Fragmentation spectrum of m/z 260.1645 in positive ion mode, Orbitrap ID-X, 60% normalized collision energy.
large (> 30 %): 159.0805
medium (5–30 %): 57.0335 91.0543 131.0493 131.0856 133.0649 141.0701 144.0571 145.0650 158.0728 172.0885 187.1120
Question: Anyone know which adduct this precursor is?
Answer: [M+H]+
Question: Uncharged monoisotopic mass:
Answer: 259.1572
Question: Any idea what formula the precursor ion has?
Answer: C16H22NO2+
Question: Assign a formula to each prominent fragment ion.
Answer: 187.1120 C13H15O+; 159.0805 C11H11O+; 133.0649 C9H9O+
Question: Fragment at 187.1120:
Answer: C13H15O+
Question: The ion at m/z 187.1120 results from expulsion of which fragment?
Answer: C3H7NO
Question: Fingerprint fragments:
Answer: 91.0543 = benzyl/tropylium
Question: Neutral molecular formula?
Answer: C16H21NO2
Question: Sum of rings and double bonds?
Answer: 7
Question: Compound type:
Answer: Benzenoids > Indanes
Question: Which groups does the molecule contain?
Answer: amide, benzene ring
Question: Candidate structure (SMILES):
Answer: CCC(=O)NCCC1CCc2ccc3c(c21)CCO3
Question: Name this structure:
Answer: Ramelteon
